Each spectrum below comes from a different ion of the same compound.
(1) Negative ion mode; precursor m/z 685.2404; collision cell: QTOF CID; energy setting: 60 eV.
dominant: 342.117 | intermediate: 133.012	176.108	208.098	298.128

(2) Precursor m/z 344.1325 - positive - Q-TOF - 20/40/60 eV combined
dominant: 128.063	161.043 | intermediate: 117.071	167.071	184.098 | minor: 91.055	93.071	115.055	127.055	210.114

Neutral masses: 343.1238 from 685.2404 as [2M-H]-; 343.1252 from 344.1325 as [M+H]+.
Formula: C19H21NO3S
Fragments: from the [2M-H]- precursor, 342.117 C19H20NO3S-, 298.128 C18H20NOS-, 208.098 C11H14NO3-, 176.108 C11H14NO-, 133.012 C8H5S-
Smiles: CC(NC(=O)C12CCC(C(=O)O)(CC1)C2)c1cc2ccccc2s1
Name: 4-{[1-(1-benzothiophen-2-yl)ethyl]carbamoyl}bicyclo[2.2.1]heptane-1-carboxylic acid
